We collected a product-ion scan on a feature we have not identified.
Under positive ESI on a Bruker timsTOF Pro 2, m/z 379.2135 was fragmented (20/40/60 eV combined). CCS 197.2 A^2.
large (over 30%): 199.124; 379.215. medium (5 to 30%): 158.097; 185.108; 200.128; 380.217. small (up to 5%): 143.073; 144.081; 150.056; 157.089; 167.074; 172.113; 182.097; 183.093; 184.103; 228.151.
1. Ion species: [M+H]+
2. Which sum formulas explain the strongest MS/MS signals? 199.124 C13H15N2+; 185.108 C12H13N2+; 183.093 C12H11N2+
3. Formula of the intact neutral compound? C22H26N4O2
4. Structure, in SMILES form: Cc1nn(-c2ccccc2C)c(C)c1CN(C)C(=O)c1onc2c1CCCC2
